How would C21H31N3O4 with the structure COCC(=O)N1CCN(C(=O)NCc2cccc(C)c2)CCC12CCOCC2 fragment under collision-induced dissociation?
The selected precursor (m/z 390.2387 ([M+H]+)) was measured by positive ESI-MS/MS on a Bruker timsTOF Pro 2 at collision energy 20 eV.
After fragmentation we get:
>30%: 133.098,145.098,243.171. 5-30%: 116.072,122.098,280.166,390.240. <5%: 105.071,159.077.
